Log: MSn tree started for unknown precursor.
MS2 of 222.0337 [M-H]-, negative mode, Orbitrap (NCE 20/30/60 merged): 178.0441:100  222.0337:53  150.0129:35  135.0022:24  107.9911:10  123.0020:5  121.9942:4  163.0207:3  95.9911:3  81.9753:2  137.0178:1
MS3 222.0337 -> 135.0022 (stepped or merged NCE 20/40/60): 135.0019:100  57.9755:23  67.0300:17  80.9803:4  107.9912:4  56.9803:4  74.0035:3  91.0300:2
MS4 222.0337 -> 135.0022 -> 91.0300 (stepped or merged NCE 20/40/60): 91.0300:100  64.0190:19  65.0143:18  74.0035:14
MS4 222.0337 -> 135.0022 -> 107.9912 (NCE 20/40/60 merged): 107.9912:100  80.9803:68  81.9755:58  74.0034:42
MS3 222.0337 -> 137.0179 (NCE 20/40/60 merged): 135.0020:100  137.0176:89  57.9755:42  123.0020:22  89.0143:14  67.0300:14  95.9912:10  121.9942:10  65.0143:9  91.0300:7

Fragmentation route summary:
C9H8N3O2S- -(C3H5NO2)-> C6H3N2S- -(CS)-> C5H3N2-
C9H8N3O2S- -(C3H5NO2)-> C6H3N2S- -(CHN)-> C5H2NS-
C9H8N3O2S- -(C3H3NO2)-> C6H5N2S-
{"formula": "C9H9N3O2S", "smiles": "CC(Nc1ncnc2sccc12)C(=O)O"}
